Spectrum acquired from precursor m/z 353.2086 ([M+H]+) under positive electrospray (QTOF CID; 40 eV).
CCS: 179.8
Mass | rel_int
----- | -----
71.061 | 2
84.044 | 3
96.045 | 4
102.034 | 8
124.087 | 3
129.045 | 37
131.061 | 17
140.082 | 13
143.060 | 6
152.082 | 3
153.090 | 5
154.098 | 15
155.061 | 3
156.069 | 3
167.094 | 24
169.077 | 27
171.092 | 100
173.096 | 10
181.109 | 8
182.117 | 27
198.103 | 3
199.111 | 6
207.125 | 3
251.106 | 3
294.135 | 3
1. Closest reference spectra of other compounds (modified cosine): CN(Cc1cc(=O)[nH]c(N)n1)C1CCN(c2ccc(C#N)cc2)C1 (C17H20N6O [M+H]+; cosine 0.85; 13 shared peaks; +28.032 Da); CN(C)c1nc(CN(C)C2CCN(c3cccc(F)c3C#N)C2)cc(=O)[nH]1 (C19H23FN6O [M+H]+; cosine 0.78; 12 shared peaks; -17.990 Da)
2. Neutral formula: C19H24N6O
3. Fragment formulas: 171.092 C11H11N2+, 169.077 C11H9N2+, 129.045 C8H5N2+
4. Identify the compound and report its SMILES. c1cc(C#N)ccc1N1CCC(N(C)Cc2cc(=O)[nH]c(N(C)C)n2)C1
